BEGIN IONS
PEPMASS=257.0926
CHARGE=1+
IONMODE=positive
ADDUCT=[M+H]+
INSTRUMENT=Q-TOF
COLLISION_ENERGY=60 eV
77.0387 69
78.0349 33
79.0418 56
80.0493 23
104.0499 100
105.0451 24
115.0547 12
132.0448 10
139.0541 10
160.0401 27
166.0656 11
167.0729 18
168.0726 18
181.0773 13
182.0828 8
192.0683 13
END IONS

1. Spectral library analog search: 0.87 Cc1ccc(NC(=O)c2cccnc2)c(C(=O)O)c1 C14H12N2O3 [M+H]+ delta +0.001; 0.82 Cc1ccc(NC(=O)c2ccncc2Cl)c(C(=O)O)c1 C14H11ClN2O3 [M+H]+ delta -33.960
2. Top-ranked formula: C14H12N2O3
3. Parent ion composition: C14H13N2O3+
4. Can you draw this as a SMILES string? Cc1cccc(C(=O)O)c1NC(=O)c1ccncc1
